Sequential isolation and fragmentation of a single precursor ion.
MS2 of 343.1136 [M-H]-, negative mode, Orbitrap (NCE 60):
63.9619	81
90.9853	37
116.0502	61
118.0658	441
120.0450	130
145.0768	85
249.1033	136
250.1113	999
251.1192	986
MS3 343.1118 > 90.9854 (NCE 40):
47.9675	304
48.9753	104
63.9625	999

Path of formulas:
C18H19N2O3S- -(C16H16N2O)-> C2H3O2S-
1. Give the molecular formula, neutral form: C18H20N2O3S
2. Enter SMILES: CCS(=O)(=O)Nc1ccc2c(c1)CN(C(=O)c1ccccc1)CC2
